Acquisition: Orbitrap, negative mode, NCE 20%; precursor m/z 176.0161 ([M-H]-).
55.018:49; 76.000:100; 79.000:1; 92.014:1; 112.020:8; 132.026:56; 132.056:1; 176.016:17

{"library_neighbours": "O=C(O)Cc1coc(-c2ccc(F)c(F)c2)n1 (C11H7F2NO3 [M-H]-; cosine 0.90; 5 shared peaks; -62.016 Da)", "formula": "C6H5F2NO3", "fragments": "132.026 C5H4F2NO-, 112.020 C5H3FNO-", "groups": "carboxylic acid", "smiles": "O=C(O)Cc1coc(C(F)F)n1"}
